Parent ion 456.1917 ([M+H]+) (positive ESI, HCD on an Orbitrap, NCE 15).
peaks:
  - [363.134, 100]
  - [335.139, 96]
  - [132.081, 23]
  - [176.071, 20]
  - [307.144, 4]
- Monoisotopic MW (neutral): 455.1845
- Elemental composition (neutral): C27H25N3O4
- What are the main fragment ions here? 363.134 C21H19N2O4+, 335.139 C20H19N2O3+, 307.144 C19H19N2O2+, 176.071 C10H10NO2+, 132.081 C9H10N+
- Structural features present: amide, benzene ring
- Proposed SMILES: CC(=O)N1CC(C(=O)N2c3ccccc3CCC2C(=O)Nc2ccccc2)Oc2ccccc21
